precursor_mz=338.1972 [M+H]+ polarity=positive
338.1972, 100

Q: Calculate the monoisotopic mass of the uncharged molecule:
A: 337.1903
Q: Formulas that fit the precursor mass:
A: C19H23N5O (-1.0 ppm), C11H25ClFN9 (-1.9 ppm), C16H32FNOS2 (-3.0 ppm); 11 CHNOPSFCl formulas within 5 ppm
Q: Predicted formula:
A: C19H23N5O
Q: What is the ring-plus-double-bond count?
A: 11
Q: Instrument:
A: Orbitrap ID-X
Q: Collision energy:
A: NCE 20
